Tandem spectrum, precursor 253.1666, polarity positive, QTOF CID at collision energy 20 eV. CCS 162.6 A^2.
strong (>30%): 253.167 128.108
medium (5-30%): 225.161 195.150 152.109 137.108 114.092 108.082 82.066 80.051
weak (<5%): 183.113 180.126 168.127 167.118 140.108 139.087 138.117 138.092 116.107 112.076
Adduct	[M+H]+
Formula	C12H20N4O2
Smiles	CC1CN(Cc2cn(C3COC3)nn2)CC(C)O1
